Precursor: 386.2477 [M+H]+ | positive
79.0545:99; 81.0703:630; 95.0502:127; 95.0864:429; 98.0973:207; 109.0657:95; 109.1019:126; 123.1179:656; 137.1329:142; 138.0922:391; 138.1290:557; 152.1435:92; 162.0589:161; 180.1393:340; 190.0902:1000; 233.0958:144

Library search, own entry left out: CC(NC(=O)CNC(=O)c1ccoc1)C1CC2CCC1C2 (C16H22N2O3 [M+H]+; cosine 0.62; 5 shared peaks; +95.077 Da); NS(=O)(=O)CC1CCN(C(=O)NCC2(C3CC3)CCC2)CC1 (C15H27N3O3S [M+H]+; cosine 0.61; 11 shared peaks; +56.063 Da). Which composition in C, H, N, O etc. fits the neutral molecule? C19H35N3O3S. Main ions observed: 190.0902 C8H16NO2S+, 180.1393 C11H18NO+, 138.1290 C9H16N+, 138.0922 C8H12NO+, 123.1179 C9H15+, 98.0973 C6H12N+, 95.0864 C7H11+, 81.0703 C6H9+. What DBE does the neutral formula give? 4. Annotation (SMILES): CCS(=O)(=O)N1CCC(CNC(=O)N2CC3(CCCC3)C2C(C)C)CC1. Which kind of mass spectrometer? Bruker timsTOF Pro 2. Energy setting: 40 eV. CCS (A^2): 193.6.
